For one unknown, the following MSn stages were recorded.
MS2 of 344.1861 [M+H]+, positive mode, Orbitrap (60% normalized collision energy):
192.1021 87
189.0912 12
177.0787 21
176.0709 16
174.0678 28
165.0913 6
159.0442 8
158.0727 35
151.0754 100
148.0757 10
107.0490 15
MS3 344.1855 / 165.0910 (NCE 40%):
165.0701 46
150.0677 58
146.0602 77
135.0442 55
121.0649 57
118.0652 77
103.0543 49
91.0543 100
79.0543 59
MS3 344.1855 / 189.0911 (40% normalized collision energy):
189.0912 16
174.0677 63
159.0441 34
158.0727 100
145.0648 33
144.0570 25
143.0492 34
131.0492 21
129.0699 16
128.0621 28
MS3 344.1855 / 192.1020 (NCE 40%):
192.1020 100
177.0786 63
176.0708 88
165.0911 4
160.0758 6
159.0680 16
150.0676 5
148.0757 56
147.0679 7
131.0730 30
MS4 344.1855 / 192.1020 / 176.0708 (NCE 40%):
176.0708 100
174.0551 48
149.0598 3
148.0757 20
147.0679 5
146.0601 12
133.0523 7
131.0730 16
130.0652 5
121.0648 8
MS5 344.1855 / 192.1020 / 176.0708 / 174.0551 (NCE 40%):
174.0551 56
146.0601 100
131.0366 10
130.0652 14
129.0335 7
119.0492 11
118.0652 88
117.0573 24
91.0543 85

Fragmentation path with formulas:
C20H26NO4+, minus C10H13NO2 gives C10H13O2+
C20H26NO4+, minus C8H13NO2 gives C12H13O2+
C20H26NO4+, minus C9H12O2 gives C11H14NO2+, minus CH4 gives C10H10NO2+, minus H2 gives C10H8NO2+
{"formula": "C20H25NO4", "class": "Organoheterocyclic compounds > Isoquinolines and derivatives > Benzylisoquinolines", "smiles": "COc1ccc(CC2NCCc3cc(OC)c(OC)cc32)cc1OC", "name": "Tetrahydropapaverine"}
